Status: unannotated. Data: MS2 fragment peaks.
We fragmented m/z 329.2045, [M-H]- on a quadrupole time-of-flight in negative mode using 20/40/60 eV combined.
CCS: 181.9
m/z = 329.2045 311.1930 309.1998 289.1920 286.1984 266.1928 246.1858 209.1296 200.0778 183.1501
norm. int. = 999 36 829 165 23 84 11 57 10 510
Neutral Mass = 330.2119
Neutral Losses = H2O (water) to 311.1930; FH (hydrogen fluoride) to 309.1998
Formula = C17H28F2N2O2
Groups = amide
Name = 2-[N-(2-cyclohexylethyl)-1-(3,3-difluorocyclohexyl)formamido]acetamide
Smiles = NC(=O)CN(CCC1CCCCC1)C(=O)C1CCCC(F)(F)C1
